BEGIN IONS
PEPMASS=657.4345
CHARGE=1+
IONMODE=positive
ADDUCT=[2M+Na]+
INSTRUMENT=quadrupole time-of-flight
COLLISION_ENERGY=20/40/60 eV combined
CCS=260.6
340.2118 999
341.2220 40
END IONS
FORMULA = C17H27N5O
